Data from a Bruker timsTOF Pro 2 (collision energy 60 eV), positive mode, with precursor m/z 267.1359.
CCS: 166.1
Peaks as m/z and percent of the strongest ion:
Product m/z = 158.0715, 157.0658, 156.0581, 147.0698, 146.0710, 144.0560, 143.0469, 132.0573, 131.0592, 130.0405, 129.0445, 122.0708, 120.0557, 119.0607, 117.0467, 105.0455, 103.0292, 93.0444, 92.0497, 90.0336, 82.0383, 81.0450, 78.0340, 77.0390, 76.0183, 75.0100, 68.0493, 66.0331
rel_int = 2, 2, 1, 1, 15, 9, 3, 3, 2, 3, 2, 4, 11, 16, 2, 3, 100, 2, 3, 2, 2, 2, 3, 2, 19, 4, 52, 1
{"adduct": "[M+H]+", "neutral_mass": "266.1280", "formula": "C14H14N6", "smiles": "C1(c2nnc3n2CCN(c2ccc(C#N)cn2)C3)CC1"}
